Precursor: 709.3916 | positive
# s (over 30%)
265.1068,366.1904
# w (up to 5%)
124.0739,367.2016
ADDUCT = [2M+Na]+
FORMULA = C18H25N5O2
SMILES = CC(C)(C)c1cc(NC(=O)N2CCCC2CO)n(-c2ccccn2)n1
INSTRUMENT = Bruker timsTOF Pro 2
COLLISION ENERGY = 60 eV
CCS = 256.0
